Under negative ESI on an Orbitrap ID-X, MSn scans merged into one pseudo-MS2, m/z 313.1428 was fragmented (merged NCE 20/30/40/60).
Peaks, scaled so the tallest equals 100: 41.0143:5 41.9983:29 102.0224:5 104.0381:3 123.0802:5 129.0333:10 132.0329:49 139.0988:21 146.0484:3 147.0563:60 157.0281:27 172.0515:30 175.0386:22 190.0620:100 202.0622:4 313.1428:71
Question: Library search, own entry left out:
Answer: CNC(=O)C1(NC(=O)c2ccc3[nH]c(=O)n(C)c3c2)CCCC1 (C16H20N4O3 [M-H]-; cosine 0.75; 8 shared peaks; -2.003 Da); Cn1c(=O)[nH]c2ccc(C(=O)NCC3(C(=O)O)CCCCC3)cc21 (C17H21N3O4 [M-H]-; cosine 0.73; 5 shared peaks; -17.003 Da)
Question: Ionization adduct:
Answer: [M-H]-
Question: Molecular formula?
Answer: C15H18N6O2
Question: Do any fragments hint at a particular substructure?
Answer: 41.9983 = cyanate
Question: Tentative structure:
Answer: CC(C)c1n[nH]c(CNC(=O)c2ccc3[nH]c(=O)n(C)c3c2)n1
